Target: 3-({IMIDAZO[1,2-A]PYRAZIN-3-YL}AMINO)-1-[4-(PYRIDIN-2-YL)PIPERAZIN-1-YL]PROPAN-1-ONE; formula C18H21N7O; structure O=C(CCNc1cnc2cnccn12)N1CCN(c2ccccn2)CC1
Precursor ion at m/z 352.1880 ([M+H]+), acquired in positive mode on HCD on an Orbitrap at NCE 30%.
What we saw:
strong (>30%): 245.1395 [C13H17N4O+] 108.0555
medium (5-30%): 218.1287 [C12H16N3O+] 352.1872 [C18H22N7O+] 147.0664 [C7H7N4+] 164.1181 [C9H14N3+] 189.0770 [C9H9N4O+] 189.1386
weak (<5%): 121.0760 [C7H9N2+] 206.1287 [C11H16N3O+] 147.0914 [C9H11N2+]
